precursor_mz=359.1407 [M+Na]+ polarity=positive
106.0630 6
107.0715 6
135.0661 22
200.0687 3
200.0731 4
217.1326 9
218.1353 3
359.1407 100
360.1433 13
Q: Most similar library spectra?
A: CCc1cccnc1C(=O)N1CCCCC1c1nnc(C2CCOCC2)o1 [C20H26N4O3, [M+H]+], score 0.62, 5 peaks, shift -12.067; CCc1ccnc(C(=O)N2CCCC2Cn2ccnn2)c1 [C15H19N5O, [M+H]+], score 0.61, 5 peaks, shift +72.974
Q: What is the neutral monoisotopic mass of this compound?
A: 336.1508
Q: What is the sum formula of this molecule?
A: C17H24N2O3S
Q: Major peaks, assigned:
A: 200.0731 C9H14NO2S+; 135.0661 C6H10NNaO+; 106.0630 C5H9NNa+
Q: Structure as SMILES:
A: O=C(C1CCCCN1S(=O)(=O)c1ccccc1)N1CCCCC1
Q: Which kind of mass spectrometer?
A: Bruker timsTOF Pro 2
Q: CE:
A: 40 eV
Q: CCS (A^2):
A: 183.9
